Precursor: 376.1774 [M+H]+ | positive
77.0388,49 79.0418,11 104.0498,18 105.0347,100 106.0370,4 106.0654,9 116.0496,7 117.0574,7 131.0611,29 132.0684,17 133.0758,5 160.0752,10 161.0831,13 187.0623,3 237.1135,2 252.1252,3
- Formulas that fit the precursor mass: C21H21N5O2 (+1.6 ppm), C13H31ClN3O5P (+3.0 ppm), C16H22ClN9 (+3.9 ppm), C12H24F3N5O5 (-7.5 ppm); 72 CHNOPSFCl formulas within 10 ppm
- Composition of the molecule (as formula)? C21H21N5O2
- Main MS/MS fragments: 161.0831 C8H9N4+, 105.0347 C7H5O+, 104.0498 C7H6N+, 79.0418 C5H5N+, 77.0388 C6H5+
- Output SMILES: O=C(Nc1cc(-c2ccncc2)n[nH]1)C1CCN(C(=O)c2ccccc2)CC1
- Which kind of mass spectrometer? Bruker timsTOF Pro 2
- Which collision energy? 60 eV
- Collision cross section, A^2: 199.2
